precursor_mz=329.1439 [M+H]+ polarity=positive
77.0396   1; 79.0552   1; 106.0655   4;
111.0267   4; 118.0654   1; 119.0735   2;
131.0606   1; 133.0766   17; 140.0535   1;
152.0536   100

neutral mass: 328.1358
formula: C17H20N4OS
precursor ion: C17H21N4OS+
name: N-[(4,5,6,7-tetrahydro-1,3-benzothiazol-2-yl)methyl]-5,6,7,8-tetrahydroquinazoline-6-carboxamide
smiles: O=C(NCc1nc2c(s1)CCCC2)C1CCc2ncncc2C1
instrument: Bruker timsTOF Pro 2
collision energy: 40 eV
ccs: 171.0
